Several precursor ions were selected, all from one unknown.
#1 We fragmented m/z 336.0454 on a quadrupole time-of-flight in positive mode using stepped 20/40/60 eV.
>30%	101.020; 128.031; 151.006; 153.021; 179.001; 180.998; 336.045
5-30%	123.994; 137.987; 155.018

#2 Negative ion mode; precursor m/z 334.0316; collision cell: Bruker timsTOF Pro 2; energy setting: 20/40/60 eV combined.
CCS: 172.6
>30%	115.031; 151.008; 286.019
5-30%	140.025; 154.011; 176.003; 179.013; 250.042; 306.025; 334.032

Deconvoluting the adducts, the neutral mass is 335.0381 from 336.0454 as [M+H]+, 335.0389 from 334.0316 as [M-H]-.
- Formula: C14H8ClF2N5O
- Main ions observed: from the [M+H]+ precursor, 128.031 C6H4F2N+; 123.994 C6H3ClN+
- Give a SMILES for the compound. c1(Cl)cc(-n2cnnn2)ccc1C(=O)Nc1ccc(F)cc1F
